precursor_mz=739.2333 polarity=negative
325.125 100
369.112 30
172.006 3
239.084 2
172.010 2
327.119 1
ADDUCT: [2M-H]-
FORMULA: C16H22N2O6S
SMILES: CCC1CN(c2ccc(S(N)(=O)=O)cc2C(=O)O)CC2(CCOC2)O1
NAME: 2-{7-ethyl-2,6-dioxa-9-azaspiro[4.5]decan-9-yl}-5-sulfamoylbenzoic acid
INSTRUMENT: Bruker timsTOF Pro 2
COLLISION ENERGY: 40 eV
CCS: 253.7
